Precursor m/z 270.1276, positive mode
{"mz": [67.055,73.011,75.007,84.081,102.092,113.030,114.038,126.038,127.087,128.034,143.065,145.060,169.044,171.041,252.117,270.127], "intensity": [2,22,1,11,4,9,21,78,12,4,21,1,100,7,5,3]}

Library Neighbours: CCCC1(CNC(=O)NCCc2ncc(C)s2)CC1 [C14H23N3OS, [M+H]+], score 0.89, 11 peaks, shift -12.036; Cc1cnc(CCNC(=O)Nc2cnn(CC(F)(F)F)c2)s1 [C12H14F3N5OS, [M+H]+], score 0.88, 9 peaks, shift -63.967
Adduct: [M+H]+
Neutral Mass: 269.1198
Formula: C12H19N3O2S
Precursor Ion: C12H20N3O2S+
Neutral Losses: H2O (water) to 252.117
Smiles: s1c(C)cnc1CCNC(=O)NCC(O)C1CC1
Instrument: Bruker timsTOF Pro 2
Collision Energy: stepped 20/40/60 eV
Ccs: 163.2
